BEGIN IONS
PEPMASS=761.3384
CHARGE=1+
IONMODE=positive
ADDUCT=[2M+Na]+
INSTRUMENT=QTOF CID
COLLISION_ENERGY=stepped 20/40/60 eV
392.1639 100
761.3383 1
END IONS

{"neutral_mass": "369.1740", "formula": "C22H24FNO3", "precursor_ion": "C44H48F2N2NaO6+"}
